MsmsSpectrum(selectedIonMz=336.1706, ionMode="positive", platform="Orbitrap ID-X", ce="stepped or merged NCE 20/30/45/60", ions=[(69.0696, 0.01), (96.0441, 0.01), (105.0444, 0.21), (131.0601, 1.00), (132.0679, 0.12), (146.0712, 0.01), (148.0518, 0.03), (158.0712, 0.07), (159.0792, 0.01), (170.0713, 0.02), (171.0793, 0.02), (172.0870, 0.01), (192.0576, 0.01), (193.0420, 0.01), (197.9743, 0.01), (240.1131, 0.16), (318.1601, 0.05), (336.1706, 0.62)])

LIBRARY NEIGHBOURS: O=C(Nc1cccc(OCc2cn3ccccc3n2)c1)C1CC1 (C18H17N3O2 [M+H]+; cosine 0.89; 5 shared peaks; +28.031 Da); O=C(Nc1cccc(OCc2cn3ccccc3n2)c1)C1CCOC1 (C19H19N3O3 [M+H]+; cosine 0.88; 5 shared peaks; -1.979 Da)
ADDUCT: [M+H]+
CANDIDATE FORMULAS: C20H21N3O2 (-0.2 ppm), C12H22F5N3O2 (+0.3 ppm), C12H23ClFN7O (-1.0 ppm); 18 CHNOPSFCl formulas within 5 ppm
FORMULA: C20H21N3O2
RDBE: 12
GROUPS: amide, benzene ring, pyridine, imidazole
SMILES: c12ccccn1cc(COc1cccc(NC(=O)C3CCCC3)c1)n2
